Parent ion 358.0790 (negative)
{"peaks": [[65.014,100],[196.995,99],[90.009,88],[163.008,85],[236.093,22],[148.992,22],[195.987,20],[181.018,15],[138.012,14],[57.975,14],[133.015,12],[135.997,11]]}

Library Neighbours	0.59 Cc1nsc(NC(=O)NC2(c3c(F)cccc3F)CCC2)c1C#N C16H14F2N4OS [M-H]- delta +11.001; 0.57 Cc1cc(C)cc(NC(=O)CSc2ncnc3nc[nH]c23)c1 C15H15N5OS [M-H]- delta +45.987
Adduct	[M-H]-
Candidate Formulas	C11H17F4N5S2 (+0.4 ppm), C10H19ClF5N3OS (+1.5 ppm), C16H17N5OS2 (-3.3 ppm), C9H19Cl2N7O4 (-3.6 ppm); 52 CHNOPSFCl formulas within 5 ppm
Formula	C16H17N5OS2
Smiles	CSc1nc(N)nc(SCC(=O)Nc2c(C)cccc2C)c1C#N
Instrument	Orbitrap ID-X
Collision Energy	60% (normalized)
